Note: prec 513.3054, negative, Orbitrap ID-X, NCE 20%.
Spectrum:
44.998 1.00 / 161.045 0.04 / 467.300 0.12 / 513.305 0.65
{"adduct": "[M+HCOO]-", "neutral_mass": "468.3087", "fragments": "467.300 C26H43O7-, 161.045 C6H9O5-, 44.998 CHO2-", "formula": "C26H44O7", "rdbe": "5", "class": "Prenol lipids / Terpene glycosides", "smiles": "CC1(C)C(OC2OC(CO)C(O)C(O)C2O)CCC2(C)C3CCC4CC3(CCC12)CC4(C)O", "reported_from": "Smallanthus macvaughii"}
